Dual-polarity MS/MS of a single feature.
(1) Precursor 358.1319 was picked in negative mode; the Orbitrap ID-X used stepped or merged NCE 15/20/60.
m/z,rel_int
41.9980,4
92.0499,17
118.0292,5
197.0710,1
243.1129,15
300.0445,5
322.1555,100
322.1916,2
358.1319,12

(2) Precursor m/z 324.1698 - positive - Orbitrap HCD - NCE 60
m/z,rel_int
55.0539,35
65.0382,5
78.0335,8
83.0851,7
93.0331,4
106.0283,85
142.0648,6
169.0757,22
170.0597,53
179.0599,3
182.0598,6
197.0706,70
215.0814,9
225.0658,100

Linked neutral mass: 323.1625 from 358.1319 as [M+Cl]-; 323.1625 from 324.1698 as [M+H]+
Q: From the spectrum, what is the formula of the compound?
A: C19H21N3O2
Q: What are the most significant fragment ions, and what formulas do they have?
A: from the [M+Cl]- precursor, 322.1555 C19H20N3O2-; 243.1129 C14H15N2O2-; 118.0292 C7H4NO-; 92.0499 C6H6N-; 41.9980 CNO-
Q: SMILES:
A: O=C(Nc1cccc(C(=O)NC2CCCCC2)c1)c1cccnc1
